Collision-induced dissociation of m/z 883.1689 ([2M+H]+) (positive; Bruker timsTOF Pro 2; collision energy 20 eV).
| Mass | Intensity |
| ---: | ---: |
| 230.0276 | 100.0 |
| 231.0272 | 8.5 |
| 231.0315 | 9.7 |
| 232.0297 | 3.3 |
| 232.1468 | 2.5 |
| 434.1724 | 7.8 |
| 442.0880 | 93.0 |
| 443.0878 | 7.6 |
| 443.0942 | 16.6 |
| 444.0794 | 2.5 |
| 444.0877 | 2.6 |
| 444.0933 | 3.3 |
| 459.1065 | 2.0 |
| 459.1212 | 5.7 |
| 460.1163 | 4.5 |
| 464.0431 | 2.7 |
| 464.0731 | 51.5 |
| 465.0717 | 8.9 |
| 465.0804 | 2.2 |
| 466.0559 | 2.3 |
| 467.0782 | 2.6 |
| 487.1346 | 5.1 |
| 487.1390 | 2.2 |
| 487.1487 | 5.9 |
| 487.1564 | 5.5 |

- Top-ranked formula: C21H19N3O4S2
- In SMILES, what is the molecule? c1cc2c(cc1S(=O)(=O)NC)N(C(=O)c1ccccc1NC(=O)c1cccs1)CC2
